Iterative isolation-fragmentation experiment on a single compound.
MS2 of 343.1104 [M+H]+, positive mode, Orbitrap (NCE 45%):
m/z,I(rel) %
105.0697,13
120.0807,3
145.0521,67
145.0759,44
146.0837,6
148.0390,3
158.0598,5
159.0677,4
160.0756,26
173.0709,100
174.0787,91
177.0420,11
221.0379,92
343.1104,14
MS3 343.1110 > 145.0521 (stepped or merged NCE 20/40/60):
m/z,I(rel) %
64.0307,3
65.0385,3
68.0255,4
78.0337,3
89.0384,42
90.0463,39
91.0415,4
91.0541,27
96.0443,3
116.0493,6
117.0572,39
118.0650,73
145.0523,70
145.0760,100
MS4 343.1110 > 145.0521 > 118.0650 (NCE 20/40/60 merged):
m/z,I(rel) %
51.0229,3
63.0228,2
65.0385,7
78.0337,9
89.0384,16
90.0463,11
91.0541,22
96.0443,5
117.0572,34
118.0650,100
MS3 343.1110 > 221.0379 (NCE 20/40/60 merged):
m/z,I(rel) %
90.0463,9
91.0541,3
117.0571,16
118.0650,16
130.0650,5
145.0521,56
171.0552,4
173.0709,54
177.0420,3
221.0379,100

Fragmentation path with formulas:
C18H19N2O3S+ -(C9H12NO2S)-> C9H7NO+
C18H19N2O3S+ -(C8H10O)-> C10H9N2O2S+
{"formula": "C18H18N2O3S", "smiles": "Cc1cccc(CS(=O)(=O)NCc2ccc(-c3ccco3)nc2)c1"}
